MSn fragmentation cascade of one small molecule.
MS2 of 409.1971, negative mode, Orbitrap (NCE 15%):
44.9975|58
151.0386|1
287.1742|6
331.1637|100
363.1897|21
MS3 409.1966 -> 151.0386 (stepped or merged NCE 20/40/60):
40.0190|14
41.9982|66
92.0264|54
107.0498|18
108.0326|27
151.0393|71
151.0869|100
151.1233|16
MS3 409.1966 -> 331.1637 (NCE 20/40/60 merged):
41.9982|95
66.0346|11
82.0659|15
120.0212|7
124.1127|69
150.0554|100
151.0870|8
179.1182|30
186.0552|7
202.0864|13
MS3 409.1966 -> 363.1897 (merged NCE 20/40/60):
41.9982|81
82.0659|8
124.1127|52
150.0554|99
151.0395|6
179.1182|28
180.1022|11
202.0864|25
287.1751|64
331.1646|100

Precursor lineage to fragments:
C20H29N2O7- -(CH2O2)-> C19H27N2O5-
1. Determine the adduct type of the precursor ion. [M+HCOO]-
2. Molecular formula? C19H28N2O5
3. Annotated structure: C(CCNC(=O)c1ccc(OC)cc1)C(=O)NC(CC(C)C)C(=O)OC
